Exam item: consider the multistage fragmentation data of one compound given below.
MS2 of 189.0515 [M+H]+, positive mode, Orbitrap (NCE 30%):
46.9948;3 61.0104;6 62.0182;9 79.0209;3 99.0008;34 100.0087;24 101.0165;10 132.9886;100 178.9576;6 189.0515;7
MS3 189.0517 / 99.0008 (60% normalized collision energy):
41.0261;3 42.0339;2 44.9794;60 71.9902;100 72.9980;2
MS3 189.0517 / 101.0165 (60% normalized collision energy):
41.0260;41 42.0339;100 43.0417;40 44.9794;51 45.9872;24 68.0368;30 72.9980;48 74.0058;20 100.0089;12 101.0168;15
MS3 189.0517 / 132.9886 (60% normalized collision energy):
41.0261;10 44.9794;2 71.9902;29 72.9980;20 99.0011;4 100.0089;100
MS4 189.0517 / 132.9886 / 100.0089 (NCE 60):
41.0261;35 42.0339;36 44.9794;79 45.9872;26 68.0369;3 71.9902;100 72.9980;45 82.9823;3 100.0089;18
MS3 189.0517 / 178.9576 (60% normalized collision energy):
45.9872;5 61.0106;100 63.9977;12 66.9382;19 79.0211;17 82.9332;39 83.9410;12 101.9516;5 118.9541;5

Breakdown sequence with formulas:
C7H13N2S2+, minus C4H10S gives C3H3N2S+
C7H13N2S2+, minus C4H8S gives C3H5N2S+
C7H13N2S2+, minus C4H8 gives C3H5N2S2+, minus HS gives C3H4N2S+
Which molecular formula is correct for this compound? C7H12N2S2
How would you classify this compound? Azoles / Imidazoles
Elucidated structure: n1cc[nH]c1SSC(C)CC
